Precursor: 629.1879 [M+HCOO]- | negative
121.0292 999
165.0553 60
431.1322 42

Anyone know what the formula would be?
C30H32O12
NP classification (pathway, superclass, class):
Terpenoids; Monoterpenoids; Pinane monoterpenoids
Which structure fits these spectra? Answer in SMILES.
CC12CC3(O)OC(O1)C1(COC(=O)c4ccccc4)C3CC21OC1OC(COC(=O)c2ccccc2)C(O)C(O)C1O
What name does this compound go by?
Benzoylpaeoniflorin
Organisms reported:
Paeonia lactiflora, Paeonia emodi, among others
MS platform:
Orbitrap ID-X
Energy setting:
NCE 20%
